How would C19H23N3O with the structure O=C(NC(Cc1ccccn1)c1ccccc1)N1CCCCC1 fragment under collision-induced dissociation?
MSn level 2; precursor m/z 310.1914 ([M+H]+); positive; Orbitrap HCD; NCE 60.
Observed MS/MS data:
strong (>30%): 182.097 [C13H12N+] 167.073
medium (5-30%): 180.081 [C13H10N+] 86.096 [C5H12N+]
weak (<5%): 181.089 [C13H11N+] 112.076 [C6H10NO+] 101.107 [C5H13N2+] 69.070 [C5H9+]
